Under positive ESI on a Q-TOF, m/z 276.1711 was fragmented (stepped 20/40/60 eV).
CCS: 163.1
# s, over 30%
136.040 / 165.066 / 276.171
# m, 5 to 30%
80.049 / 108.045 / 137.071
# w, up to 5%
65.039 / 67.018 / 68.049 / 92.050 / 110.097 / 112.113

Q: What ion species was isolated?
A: [M+H]+
Q: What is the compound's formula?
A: C15H21N3O2
Q: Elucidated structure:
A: Cc1nn(C)c(=O)c(C(=O)N2CC3CCCC3C2)c1C
